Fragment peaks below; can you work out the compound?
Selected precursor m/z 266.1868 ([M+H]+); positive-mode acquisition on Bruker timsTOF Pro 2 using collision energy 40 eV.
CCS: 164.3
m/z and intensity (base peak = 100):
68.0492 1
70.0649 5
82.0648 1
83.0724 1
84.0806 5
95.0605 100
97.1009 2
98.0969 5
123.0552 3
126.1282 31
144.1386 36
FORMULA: C14H23N3O2
SMILES: CCCC1(CO)CCN(C(=O)Cc2cc(C)[nH]n2)C1
